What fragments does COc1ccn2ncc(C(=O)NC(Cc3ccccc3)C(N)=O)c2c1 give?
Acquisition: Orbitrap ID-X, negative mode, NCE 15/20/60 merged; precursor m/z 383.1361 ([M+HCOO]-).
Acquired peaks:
41.998, 127
44.998, 202
104.037, 28
132.032, 560
146.061, 91
147.056, 315
189.067, 30
190.062, 186
337.130, 999
